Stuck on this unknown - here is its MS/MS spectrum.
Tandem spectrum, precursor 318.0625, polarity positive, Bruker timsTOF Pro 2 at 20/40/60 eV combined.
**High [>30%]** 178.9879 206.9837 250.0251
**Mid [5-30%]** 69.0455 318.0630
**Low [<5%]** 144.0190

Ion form [M+H]+; neutral M computed as 318.0625 - 1.0073 = 317.0552.
66 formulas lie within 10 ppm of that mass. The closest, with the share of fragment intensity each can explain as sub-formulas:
C8H9ClFN9O2 +0.1 ppm, 100%
C13H11ClF3N3O +3.0 ppm, 100%
C10H8N9O2P +4.3 ppm, 100%
C13H11ClF3N3O or C10H8N9O2P? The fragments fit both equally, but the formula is C13H11ClF3N3O (+3.0 ppm, RDBE 8).
Diagnostic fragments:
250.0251 C10H8ClF3NO+, loss of C3H4N2
206.9837 C8H3ClF3O+, loss of C5H9N3
178.9879 C7H3ClF3+, loss of C6H9N3O
69.0455 C3H5N2+, loss of C10H7ClF3NO
Q: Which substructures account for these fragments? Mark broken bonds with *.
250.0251 *CCNC(=O)c1cc(Cl)cc(C(F)(F)F)c1
206.9837 *C(=O)c1cc(Cl)cc(C(F)(F)F)c1
178.9879 *c1cc(Cl)cc(C(F)(F)F)c1
69.0455 *n1ccnc1
Solution: 3-chloro-N-[2-(1H-imidazol-1-yl)ethyl]-5-(trifluoromethyl)benzamide (C13H11ClF3N3O), SMILES O=C(NCCn1ccnc1)c1cc(Cl)cc(C(F)(F)F)c1.
